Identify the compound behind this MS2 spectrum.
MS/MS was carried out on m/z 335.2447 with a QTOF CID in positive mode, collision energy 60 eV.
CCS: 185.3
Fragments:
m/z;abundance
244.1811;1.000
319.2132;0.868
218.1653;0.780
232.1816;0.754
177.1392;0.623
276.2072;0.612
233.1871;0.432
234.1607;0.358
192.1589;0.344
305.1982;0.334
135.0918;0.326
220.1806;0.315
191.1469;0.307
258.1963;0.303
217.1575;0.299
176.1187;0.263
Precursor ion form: [M+H]+. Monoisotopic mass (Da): 334.2369. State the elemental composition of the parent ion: C18H31N4O2+. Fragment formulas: 319.2132 C17H27N4O2+; 305.1982 C16H25N4O2+; 276.2072 C16H26N3O+; 244.1811 C15H22N3+; 234.1607 C13H20N3O+; 232.1816 C14H22N3+; 218.1653 C13H20N3+; 177.1392 C11H17N2+. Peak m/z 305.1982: C16H25N4O2+. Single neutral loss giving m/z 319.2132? CH4. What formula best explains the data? C18H30N4O2. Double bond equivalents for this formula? 6. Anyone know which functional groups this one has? amide; methoxy; aniline nitrogen; pyrrolidine; pyrimidine. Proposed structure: COC1CC(C(N)=O)N(c2cc(C(C)(C)C)nc(C(C)(C)C)n2)C1.
